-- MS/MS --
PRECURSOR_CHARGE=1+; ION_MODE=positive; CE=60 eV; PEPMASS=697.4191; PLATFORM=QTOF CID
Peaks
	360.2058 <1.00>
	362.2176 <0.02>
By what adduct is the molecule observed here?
[2M+Na]+
What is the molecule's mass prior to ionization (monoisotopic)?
337.2154
Proposed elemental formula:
C21H27N3O
Parent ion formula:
C42H54N6NaO2+
Exercise: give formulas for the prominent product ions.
360.2058 C21H27N3NaO+
